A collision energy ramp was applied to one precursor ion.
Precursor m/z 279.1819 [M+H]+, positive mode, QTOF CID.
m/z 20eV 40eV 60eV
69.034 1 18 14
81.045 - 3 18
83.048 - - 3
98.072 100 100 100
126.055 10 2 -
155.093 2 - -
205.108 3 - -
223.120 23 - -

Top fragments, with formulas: 223.120 C10H15N4O2+; 126.055 C6H8NO2+; 98.072 C4H8N3+; 81.045 C4H5N2+; 69.034 C4H5O+
Give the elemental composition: C14H22N4O2
Proposed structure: Cc1cc(NC(=O)CNC(=O)C2CC2)n(C(C)(C)C)n1
